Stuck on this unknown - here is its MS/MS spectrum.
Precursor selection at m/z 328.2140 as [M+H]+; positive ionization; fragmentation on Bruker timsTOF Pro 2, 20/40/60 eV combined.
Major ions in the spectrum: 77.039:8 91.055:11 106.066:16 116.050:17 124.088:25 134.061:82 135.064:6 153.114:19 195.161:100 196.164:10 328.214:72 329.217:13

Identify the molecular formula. C18H25N5O. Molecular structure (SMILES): CNc1ccccc1C(=O)N1CCCC(c2nncn2C(C)C)C1. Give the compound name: N-methyl-2-{3-[4-(propan-2-yl)-4H-1,2,4-triazol-3-yl]piperidine-1-carbonyl}aniline.
